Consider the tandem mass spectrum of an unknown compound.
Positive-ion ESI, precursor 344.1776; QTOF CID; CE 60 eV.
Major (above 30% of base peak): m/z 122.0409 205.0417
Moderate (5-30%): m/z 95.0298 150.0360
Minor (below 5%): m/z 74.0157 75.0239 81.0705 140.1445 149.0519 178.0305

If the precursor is [M+H]+, then M = 344.1776 - 1.0073 = 343.1703 Da.
Mass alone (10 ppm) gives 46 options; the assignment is C19H22FN3O2, error +2.1 ppm, RDBE 10.
With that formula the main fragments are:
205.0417 C10H6FN2O2+, loss of C9H17N
140.1445 C9H18N+, loss of C10H5FN2O2
95.0298 C6H4F+, loss of C13H19N3O2
Parts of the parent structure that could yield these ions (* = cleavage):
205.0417 *C(=O)c1nn(-c2cccc(F)c2)cc1O
140.1445 *N1CC(C)(C)C2CCCC21
95.0298 *c1cccc(F)c1
The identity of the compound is CC1(C)CN(C(=O)c2nn(-c3cccc(F)c3)cc2O)C2CCCC21, formula C19H22FN3O2.
